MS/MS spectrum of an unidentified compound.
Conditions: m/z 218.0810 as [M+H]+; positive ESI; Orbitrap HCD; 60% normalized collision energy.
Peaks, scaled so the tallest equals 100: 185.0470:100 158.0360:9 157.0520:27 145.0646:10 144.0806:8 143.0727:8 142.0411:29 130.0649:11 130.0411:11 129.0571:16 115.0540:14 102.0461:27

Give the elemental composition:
C12H11NO3
Structure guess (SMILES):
c1ccc(-c2c[nH]cc2C(=O)O)c(OC)c1
